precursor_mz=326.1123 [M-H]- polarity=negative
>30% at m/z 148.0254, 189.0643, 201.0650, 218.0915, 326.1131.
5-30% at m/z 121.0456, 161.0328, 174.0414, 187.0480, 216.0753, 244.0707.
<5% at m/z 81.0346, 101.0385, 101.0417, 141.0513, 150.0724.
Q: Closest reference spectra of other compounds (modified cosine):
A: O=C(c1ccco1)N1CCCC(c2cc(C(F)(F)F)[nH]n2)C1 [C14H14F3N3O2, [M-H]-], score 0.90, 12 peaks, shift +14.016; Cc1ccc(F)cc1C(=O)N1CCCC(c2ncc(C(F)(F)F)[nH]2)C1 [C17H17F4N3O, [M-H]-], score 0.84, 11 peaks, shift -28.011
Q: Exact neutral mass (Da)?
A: 327.1195
Q: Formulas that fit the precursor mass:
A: C15H16F3N3O2 (+0.4 ppm), C13H13N9O2 (+1.1 ppm), C20H19ClFN (+1.7 ppm), C12H23ClFN3O2S (+3.7 ppm), C17H17N3O4 (-7.1 ppm); 52 CHNOPSFCl formulas within 10 ppm
Q: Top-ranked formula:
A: C15H16F3N3O2
Q: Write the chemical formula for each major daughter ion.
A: 244.0707 C10H9F3N3O-, 218.0915 C9H11F3N3-, 201.0650 C9H8F3N2-, 189.0643 C8H8F3N2-, 148.0254 C5H3F3N2-
Q: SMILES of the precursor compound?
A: Cc1ccoc1C(=O)N1CCCC(c2cc(C(F)(F)F)[nH]n2)C1
Q: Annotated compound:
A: 1-(3-methylfuran-2-carbonyl)-3-[5-(trifluoromethyl)-1H-pyrazol-3-yl]piperidine
Q: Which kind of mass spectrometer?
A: Bruker timsTOF Pro 2
Q: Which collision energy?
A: 40 eV
Q: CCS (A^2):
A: 175.0
